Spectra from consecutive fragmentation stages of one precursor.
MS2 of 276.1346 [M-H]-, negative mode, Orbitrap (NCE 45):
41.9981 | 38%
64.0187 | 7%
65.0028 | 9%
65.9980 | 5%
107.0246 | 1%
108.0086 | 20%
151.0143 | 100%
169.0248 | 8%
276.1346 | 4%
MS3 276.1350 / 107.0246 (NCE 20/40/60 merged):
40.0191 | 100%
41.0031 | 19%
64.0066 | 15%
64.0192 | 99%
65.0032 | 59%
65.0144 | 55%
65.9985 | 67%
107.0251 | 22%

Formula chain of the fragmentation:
C14H18N3O3-, minus C9H15NO2 gives C5H3N2O-
{"formula": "C14H19N3O3", "smiles": "CC1(C)CC2CN(C(=O)Cc3cc(=O)[nH]c(=O)[nH]3)CC21"}
